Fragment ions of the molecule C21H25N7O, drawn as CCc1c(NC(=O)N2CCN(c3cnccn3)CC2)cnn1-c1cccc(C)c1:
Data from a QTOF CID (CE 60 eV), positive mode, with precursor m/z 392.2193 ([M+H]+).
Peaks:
(91.055, 14) = C7H7+, (95.061, 18) = C5H7N2+, (122.072, 100) = C6H8N3+, (130.066, 15), (145.076, 15), (146.097, 15), (148.087, 17) = C8H10N3+, (157.077, 23) = C10H9N2+, (158.084, 14) = C10H10N2+, (158.097, 17), (169.078, 21) = C11H9N2+, (170.079, 31), (172.063, 16) = C8H6N5+, (184.089, 27) = C11H10N3+, (185.094, 19), (185.108, 32) = C12H13N2+, (199.075, 18), (200.082, 19) = C11H10N3O+, (213.090, 70), (228.114, 44) = C13H14N3O+
Collision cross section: 205.8
